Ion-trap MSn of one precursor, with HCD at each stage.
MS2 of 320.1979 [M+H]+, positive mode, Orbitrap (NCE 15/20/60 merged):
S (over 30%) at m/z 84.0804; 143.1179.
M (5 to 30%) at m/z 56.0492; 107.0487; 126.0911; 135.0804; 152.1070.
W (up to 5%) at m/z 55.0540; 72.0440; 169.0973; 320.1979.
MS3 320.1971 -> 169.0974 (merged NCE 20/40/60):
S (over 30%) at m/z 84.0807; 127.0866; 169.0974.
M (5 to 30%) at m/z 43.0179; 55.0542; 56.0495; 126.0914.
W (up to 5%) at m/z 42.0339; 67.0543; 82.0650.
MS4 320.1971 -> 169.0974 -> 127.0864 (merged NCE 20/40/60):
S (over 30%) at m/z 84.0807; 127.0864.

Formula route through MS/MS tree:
C17H26N3O3+ -(C9H13NO)-> C8H13N2O2+ -(C2H2O)-> C6H11N2O+
Q: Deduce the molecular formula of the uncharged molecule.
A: C17H25N3O3
Q: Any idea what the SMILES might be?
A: CC(=O)N1CCC(NC(=O)NC(C)Cc2ccc(O)cc2)CC1
Q: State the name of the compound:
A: 1-(1-acetylpiperidin-4-yl)-3-[1-(4-hydroxyphenyl)propan-2-yl]urea
